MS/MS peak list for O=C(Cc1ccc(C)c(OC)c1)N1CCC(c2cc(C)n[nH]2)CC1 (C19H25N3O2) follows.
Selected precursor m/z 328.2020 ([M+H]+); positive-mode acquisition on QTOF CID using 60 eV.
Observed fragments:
ions = {77.0391: 0.331, 79.0547: 0.225, 91.0548: 0.355, 95.0609: 0.471, 103.0545: 0.328, 105.0704: 0.377, 109.0765: 0.839, 120.0575: 0.395, 121.0764: 0.176, 123.0920: 0.179, 135.0809: 1.000, 137.1080: 0.107, 149.1078: 0.299, 164.1186: 0.450, 166.1343: 0.229}
